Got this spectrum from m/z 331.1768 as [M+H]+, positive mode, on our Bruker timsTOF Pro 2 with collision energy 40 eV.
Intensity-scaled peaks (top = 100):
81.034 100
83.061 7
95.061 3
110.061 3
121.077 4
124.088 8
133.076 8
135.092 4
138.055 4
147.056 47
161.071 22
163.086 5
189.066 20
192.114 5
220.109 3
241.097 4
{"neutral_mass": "330.1692", "precursor_ion": "C17H23N4O3+", "fragments": "161.071 C9H9N2O+; 147.056 C8H7N2O+; 81.034 C5H5O+", "formula": "C17H22N4O3", "smiles": "CN(Cc1ccco1)C(=O)C1CCC(=O)N(C)C1c1ccnn1C", "name": "(2S,3S)-N-[(furan-2-yl)methyl]-N,1-dimethyl-2-(1-methyl-1H-pyrazol-5-yl)-6-oxopiperidine-3-carboxamide"}
